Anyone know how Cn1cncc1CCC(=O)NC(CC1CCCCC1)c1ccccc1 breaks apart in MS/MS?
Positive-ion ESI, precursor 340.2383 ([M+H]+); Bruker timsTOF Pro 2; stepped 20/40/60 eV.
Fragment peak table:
83.085 (3, C6H11+), 91.054 (22, C7H7+), 95.060 (25, C5H7N2+), 105.070 (4, C8H9+), 109.076 (24, C6H9N2+), 137.071 (5, C7H9N2O+), 154.098 (22, C7H12N3O+), 340.239 (100, C21H30N3O+)
CCS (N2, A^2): 190.1
